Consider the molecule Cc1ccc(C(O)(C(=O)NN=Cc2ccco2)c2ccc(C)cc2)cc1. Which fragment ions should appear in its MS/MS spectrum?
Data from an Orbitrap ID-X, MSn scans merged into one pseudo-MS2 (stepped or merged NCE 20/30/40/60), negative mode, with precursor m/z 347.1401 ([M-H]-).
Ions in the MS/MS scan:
strong (>30%): 109.0401 [C5H5N2O-] 347.1399 [C21H19N2O3-]
medium (5-30%): 81.0454 [C4H5N2-] 119.0502 [C8H7O-] 81.0339 211.1121 [C15H15O-] 209.0969 [C15H13O-] 41.9980 [CNO-]
